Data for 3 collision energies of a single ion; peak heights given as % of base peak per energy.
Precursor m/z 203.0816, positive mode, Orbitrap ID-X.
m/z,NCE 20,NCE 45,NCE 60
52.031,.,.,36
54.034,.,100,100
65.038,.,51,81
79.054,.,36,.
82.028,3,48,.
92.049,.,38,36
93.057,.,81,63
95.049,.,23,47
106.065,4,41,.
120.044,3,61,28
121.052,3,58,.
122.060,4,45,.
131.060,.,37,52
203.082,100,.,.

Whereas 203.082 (C11H11N2O2+) is the most intense fragment under gentle conditions, 54.034 (C3H4N+) prevails under harsh ones.
adduct: [M+H-H2O]+
fragments: 131.060 C8H7N2+, 122.060 C7H8NO+, 121.052 C7H7NO+, 120.044 C7H6NO+, 106.065 C7H8N+, 93.057 C6H7N+, 92.049 C6H6N+, 82.028 C4H4NO+
formula: C11H12N2O3
smiles: n1oc(C)cc1-n1c(C)cc(C(=O)O)c1C
